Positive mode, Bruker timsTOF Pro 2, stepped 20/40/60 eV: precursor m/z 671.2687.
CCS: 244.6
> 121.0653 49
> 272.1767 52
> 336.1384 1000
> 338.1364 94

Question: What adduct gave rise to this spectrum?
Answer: [2M+H]+
Question: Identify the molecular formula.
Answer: C16H21N3O3S
Question: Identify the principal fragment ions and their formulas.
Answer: 121.0653 C8H9O+
Question: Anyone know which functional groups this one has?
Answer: methoxy; sulfonamide; benzene ring; imidazole
Question: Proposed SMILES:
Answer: COc1cccc(CS(=O)(=O)NCC2CCn3ccnc3C2)c1
